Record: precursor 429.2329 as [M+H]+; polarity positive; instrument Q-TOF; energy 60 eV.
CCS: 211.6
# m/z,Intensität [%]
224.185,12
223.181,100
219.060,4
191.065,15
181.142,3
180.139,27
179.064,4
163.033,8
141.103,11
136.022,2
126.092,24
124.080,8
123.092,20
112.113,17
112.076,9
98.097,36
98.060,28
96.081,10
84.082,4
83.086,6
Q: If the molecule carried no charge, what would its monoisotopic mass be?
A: 428.2246
Q: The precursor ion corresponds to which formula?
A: C23H33N4O2S+
Q: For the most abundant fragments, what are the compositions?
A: 223.181 C13H23N2O+, 98.097 C6H12N+, 98.060 C5H8NO+
Q: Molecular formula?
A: C23H32N4O2S
Q: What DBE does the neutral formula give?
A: 10
Q: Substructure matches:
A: amide; tertiary amine; benzene ring; piperidine; thiazole
Q: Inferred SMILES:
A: C1CCC(NC(=O)C2CCCN(CC(=O)N(CC)c3nc4ccccc4s3)C2)CC1
